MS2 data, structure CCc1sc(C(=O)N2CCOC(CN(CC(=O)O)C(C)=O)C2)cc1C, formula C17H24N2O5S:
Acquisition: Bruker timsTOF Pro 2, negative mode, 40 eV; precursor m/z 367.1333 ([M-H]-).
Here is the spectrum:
- HIGH: 72.0459	125.0432	325.1244
- MID: 86.0251	169.0330	212.0749
- LOW: 74.0247	226.0544
Collision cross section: 186.0
